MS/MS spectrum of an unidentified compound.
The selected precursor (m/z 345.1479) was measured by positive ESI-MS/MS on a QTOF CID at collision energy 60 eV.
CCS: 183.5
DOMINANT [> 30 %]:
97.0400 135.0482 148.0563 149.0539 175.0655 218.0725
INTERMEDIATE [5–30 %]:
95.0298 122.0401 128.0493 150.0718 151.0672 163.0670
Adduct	[M+H]+
Formula	C16H17FN6O2
Smiles	Cc1nc(CN(C)C(=O)Nc2cc(C)n(-c3cccc(F)c3)n2)no1
